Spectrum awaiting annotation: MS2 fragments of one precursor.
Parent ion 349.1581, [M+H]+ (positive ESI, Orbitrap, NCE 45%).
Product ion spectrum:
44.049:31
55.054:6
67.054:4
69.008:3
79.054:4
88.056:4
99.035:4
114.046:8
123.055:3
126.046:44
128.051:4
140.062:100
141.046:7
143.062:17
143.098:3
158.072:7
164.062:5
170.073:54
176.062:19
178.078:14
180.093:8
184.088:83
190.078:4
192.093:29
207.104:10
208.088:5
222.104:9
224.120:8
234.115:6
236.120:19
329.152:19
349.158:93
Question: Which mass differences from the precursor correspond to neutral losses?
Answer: FH (hydrogen fluoride) to 329.152
Question: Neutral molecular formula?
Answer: C16H18F2N6O
Question: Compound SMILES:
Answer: CCc1nc(N2CC3CN(c4ncc(F)cn4)CC3C2)[nH]c(=O)c1F
